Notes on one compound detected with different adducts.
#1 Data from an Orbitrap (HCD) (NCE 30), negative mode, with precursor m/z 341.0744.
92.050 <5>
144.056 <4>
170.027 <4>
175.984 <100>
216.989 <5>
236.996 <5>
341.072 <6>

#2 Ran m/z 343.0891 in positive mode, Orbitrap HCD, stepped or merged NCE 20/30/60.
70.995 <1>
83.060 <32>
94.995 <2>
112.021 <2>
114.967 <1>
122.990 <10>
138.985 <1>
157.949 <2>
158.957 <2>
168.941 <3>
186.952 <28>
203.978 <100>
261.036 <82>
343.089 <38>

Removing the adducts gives 342.0817 from 341.0744 as [M-H]-, 342.0818 from 343.0891 as [M+H]+.
{"formula": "C13H18N4O3S2", "fragments": "from the [M-H]- precursor, 175.984 C5H6NO2S2-; 92.050 C6H6N-", "smiles": "Cc1cc(S(N)(=O)=O)sc1C(=O)NCCCn1ccnc1C"}
